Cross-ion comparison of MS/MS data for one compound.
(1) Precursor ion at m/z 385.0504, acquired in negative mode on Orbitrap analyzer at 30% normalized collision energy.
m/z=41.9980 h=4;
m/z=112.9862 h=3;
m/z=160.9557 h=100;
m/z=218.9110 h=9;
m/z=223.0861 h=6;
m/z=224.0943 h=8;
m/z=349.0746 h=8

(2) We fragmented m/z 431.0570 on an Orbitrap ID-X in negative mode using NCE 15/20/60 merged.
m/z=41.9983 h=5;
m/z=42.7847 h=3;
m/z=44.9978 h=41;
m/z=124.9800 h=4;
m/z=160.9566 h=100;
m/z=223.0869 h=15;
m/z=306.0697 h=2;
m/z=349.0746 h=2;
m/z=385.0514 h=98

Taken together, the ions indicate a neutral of 386.0577 from 385.0504 as [M-H]-; 386.0588 from 431.0570 as [M+HCOO]-.
What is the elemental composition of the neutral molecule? C20H16Cl2N2O2
Key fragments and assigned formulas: from the [M-H]- precursor, 349.0746 C20H14ClN2O2-, 224.0943 C14H12N2O-, 223.0861 C14H11N2O-, 160.9557 C6H3Cl2O-, 41.9980 CNO-
What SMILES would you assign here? O=C(NCc1ccccn1)c1ccc(COc2cc(Cl)ccc2Cl)cc1
